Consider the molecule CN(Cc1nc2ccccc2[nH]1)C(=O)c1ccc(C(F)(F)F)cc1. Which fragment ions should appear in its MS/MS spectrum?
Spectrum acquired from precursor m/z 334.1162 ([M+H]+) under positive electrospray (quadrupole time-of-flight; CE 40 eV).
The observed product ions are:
104.0499/0.06 "C7H6N+"
131.0608/1.00 "C8H7N2+"
145.0265/0.09 "C7H4F3+"
173.0214/0.34 "C8H4F3O+"
CCS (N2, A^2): 179.6
